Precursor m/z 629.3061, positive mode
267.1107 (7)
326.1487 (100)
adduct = [2M+Na]+
formula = C16H21N3O3
rdbe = 8
smiles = c1c(N2CCC(C(=O)NCC(=O)NC)C2=O)ccc(C)c1C
instrument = Bruker timsTOF Pro 2
collision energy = 60 eV
ccs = 238.4
